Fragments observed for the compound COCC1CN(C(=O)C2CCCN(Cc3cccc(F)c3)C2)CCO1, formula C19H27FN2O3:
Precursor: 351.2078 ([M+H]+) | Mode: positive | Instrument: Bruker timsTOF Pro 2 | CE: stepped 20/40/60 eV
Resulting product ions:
{83.029/5.0,109.045/95.2 C7H6F+,132.102/2.2 C6H14NO2+,152.087/7.2 C9H11FN+,192.119/38.4 C12H15FN+,220.113/22.7 C13H15FNO+,351.208/100.0 C19H28FN2O3+}
CCS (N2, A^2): 187.1
